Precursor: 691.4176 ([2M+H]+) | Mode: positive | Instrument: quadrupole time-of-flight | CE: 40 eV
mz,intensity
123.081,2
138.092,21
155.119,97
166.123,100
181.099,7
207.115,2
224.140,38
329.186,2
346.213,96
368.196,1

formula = C19H27N3O3
smiles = Cc1cc(C)cc(OCCNC(=O)NC2CCC(=O)NC23CCC3)c1
